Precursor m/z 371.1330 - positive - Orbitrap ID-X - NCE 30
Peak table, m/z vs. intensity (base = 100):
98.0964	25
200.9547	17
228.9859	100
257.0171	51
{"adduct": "[M+H]+", "neutral_mass": "370.1256", "precursor_ion": "C17H28BrN2O2+", "formula": "C17H27BrN2O2", "groups": "secondary amine, benzene ring, piperidine, aryl bromide", "smiles": "CCOc1cc(CNCC2CCNCC2)cc(Br)c1OCC", "name": "N-(3-bromo-4,5-diethoxybenzyl)-N-(4-piperidinylmethyl)amine"}
